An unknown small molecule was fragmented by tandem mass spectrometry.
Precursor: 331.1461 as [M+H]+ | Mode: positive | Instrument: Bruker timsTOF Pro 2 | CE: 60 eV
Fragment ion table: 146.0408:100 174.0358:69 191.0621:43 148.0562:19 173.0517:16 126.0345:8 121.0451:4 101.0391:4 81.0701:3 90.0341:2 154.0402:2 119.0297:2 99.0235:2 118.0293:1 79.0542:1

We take [M+H]+, so the intact neutral weighs 331.1461 - 1.0073 = 330.1388 Da.
Mass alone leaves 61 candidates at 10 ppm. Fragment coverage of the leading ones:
C18H19FN2O3 +2.6 ppm, 100%
C10H18N8O5 -3.6 ppm, 87%
C8H17F3N8O3 +3.8 ppm, 91%
Scoring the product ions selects C18H19FN2O3 (mass error +2.6 ppm, RDBE 10).
Assigned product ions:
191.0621 C10H8FN2O+, loss of C8H12O2
174.0358 C10H5FNO+, loss of C8H15NO2
173.0517 C10H6FN2+, loss of C8H14O3
148.0562 C9H7FN+, loss of C9H13NO3
146.0408 C9H5FN+, loss of C9H15NO3
Here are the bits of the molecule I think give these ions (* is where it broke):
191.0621 *NC(=O)c1ccc(F)c2ccncc12
174.0358 *C(=O)c1ccc(F)c2ccncc12
148.0562 *c1ccc(F)c2ccncc12
146.0408 *c1ccc(F)c2ccncc12
Structure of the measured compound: 2-[1-(5-fluoroisoquinoline-8-amido)cyclohexyl]acetic acid, C18H19FN2O3, O=C(O)CC1(NC(=O)c2ccc(F)c3ccncc23)CCCCC1.
